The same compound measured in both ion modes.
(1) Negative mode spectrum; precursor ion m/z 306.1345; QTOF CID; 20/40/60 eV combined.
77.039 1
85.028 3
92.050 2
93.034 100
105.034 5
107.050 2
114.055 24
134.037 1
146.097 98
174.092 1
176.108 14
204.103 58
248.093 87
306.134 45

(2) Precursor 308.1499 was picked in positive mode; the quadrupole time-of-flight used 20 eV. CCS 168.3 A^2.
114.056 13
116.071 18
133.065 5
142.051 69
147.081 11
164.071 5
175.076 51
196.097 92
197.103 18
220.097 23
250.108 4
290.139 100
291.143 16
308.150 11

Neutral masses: 307.1418 from 306.1345 as [M-H]-; 307.1426 from 308.1499 as [M+H]+.
Question: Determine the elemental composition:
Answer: C16H21NO5
Question: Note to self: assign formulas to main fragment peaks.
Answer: from the [M+H]+ precursor, 290.139 C16H20NO4+, 220.097 C12H14NO3+, 196.097 C10H14NO3+, 175.076 C11H11O2+, 142.051 C6H8NO3+
Question: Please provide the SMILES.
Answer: CC1(C(=O)O)CN(C(=O)C(Oc2ccccc2)C(C)(C)O)C1
